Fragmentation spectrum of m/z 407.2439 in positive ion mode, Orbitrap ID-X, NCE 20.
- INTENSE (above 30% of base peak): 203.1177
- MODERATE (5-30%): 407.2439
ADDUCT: [M+H]+
CANDIDATE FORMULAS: C24H30N4O2 (-0.6 ppm), C16H32ClFN8O (-1.3 ppm), C23H34O6 (+2.7 ppm), C17H35FN6S2 (+4.3 ppm), C22H35N2O3P (-4.7 ppm); 28 CHNOPSFCl formulas within 5 ppm
FORMULA: C24H30N4O2
FRAGMENTS: 203.1177 C12H15N2O+
SMILES: Cc1ccc(N=C(C(=Nc2ccc(C)cc2)N2CCOCC2)N2CCOCC2)cc1
